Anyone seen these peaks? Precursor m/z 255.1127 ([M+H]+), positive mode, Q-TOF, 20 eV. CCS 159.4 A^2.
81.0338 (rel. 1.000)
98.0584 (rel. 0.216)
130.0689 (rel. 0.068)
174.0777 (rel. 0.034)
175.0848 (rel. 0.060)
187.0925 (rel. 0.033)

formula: C15H14N2O2
fragments: 175.0848 C10H11N2O+; 174.0777 C10H10N2O+; 98.0584 C5H8NO+; 81.0338 C5H5O+
smiles: N#Cc1ccc(CCC(=O)NCc2ccco2)cc1
